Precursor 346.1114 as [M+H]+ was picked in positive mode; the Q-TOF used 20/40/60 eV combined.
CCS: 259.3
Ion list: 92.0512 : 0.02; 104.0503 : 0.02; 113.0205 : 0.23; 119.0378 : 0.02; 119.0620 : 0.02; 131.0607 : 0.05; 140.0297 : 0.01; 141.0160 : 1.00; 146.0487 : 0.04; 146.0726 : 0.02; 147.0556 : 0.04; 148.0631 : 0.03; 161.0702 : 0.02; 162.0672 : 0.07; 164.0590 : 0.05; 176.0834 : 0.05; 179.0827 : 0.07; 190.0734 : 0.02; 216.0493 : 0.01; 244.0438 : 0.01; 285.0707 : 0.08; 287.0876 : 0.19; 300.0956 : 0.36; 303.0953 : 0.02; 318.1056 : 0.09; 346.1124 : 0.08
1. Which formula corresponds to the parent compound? C16H13F2N5O2
2. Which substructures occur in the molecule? amide, methoxy, benzene ring, aryl fluoride
3. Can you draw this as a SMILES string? COc1ccc(NC(=O)c2c(F)cccc2F)cc1-n1nnnc1C
